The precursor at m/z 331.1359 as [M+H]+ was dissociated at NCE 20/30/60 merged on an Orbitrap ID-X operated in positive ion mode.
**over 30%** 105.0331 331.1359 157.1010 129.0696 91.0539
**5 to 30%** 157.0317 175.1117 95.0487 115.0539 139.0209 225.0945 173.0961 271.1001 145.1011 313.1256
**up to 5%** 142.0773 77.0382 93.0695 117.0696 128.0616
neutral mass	330.1290
formula	C19H22O3S
diagnostic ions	105.0331 = benzoyl
smiles	Cc1ccc(S(=O)(=O)CCCCCC(=O)c2ccccc2)cc1
